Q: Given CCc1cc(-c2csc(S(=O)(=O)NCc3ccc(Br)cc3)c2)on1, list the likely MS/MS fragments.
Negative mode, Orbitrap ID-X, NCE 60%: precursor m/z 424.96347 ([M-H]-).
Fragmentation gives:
abundant, over 30%: 64.96953
less abundant, 5 to 30%: 63.96172 78.91808 120.99821 122.99001 148.99287 178.03181
low abundance, up to 5%: 56.97978 65.99781 94.99523 95.99049 96.04459 107.99045 122.00597 135.00127 136.99306 150.00064 163.00856 176.01631 177.02408
